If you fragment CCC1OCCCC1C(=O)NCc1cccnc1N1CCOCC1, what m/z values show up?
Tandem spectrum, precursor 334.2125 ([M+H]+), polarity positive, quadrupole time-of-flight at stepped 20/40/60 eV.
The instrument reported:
71.0492 : 4 (C4H7O+)
85.0521 : 4 (C4H7NO+)
92.0499 : 26 (C6H6N+)
113.0966 : 8 (C7H13O+)
119.0605 : 4 (C7H7N2+)
121.0765 : 44 (C7H9N2+)
131.0611 : 3 (C8H7N2+)
133.0768 : 18 (C8H9N2+)
141.0917 : 11 (C8H13O2+)
147.0922 : 7 (C9H11N2+)
149.0716 : 23 (C8H9N2O+)
149.1078 : 15 (C9H13N2+)
159.0925 : 3 (C10H11N2+)
165.1030 : 74 (C9H13N2O+)
177.1029 : 100 (C10H13N2O+)
334.2134 : 68 (C18H28N3O3+)
Collision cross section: 184.1
